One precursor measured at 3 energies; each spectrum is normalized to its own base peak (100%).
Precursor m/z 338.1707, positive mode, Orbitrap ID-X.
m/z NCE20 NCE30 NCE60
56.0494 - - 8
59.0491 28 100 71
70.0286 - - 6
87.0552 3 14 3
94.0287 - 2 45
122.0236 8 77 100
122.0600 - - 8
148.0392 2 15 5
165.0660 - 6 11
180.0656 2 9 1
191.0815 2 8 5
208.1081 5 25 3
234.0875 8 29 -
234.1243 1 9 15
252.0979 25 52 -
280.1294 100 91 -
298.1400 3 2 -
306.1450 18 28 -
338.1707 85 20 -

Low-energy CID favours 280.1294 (C13H18N3O4+), whereas high-energy CID favours 122.0236 (C6H4NO2+).
Q: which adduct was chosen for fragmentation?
[M+H]+
Product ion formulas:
306.1450 C15H20N3O4+; 280.1294 C13H18N3O4+; 252.0979 C11H14N3O4+; 234.1243 C12H16N3O2+; 234.0875 C11H12N3O3+; 208.1081 C10H14N3O2+; 165.0660 C8H9N2O2+; 148.0392 C8H6NO2+
Predicted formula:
C16H23N3O5
Structure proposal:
CCOC(=O)N1CCN(C(=O)c2ccnc(OCCOC)c2)CC1
